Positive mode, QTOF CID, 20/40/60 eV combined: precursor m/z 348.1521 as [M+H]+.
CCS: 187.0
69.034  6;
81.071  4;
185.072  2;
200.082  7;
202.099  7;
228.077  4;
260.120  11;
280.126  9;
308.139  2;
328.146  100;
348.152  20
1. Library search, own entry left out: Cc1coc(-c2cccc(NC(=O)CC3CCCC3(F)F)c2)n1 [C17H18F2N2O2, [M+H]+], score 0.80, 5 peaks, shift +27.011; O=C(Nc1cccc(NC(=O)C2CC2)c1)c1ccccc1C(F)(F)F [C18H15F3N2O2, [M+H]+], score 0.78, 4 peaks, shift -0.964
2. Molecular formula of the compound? C18H19F2N3O2
3. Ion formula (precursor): C18H20F2N3O2+
4. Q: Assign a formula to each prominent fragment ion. 328.146 C18H19FN3O2+, 280.126 C14H16F2N3O+, 200.082 C11H10N3O+, 81.071 C6H9+, 69.034 C4H5O+
5. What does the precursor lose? FH (hydrogen fluoride) to 328.146
6. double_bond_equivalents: 10
7. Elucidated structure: O=C(CC1CCCC1(F)F)Nc1cccc(-c2noc(C3CC3)n2)c1
